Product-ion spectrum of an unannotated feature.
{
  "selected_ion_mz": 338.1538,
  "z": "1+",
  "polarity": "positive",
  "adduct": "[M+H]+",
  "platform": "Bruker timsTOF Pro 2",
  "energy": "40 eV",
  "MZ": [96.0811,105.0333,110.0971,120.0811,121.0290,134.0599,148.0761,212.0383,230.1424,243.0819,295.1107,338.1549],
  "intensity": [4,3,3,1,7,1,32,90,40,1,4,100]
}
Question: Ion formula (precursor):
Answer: C16H24N3O3S+
Question: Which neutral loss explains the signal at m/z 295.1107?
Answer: C2H5N
Question: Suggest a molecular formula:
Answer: C16H23N3O3S
Question: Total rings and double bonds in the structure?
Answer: 7
Question: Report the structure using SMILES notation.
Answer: CCNS(=O)(=O)c1ccc(C(=O)N2CC3CN(C)CC3C2)cc1
